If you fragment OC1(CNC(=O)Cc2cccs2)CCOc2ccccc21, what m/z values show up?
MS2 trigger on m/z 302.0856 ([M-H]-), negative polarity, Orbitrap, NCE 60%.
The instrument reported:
strong (>30%): 93.0340 [C6H5O-] 150.0553 [C8H8NO2-]
medium (5-30%): 41.9980 [CNO-] 97.0114 [C5H5S-] 121.0289 [C7H5O2-] 147.0445 [C9H7O2-] 148.0401 [C8H6NO2-] 149.0600 [C9H9O2-]
